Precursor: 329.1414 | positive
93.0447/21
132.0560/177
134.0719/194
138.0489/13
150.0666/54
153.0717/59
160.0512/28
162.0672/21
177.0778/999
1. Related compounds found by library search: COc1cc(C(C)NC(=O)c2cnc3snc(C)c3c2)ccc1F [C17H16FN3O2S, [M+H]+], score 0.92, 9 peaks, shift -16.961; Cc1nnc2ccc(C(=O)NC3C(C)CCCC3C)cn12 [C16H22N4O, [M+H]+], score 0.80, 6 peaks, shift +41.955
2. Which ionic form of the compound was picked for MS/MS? [M+H]+
3. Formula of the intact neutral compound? C17H17FN4O2
4. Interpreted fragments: 153.0717 C9H10FO+; 132.0560 C7H6N3+
5. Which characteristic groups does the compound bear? amide; methoxy; benzene ring; pyridine; imidazole; aryl fluoride
6. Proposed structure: COc1ccc(C(C)NC(=O)c2cnc3[nH]c(C)nc3c2)cc1F
7. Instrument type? Bruker timsTOF Pro 2
8. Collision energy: 40 eV
9. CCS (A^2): 187.7
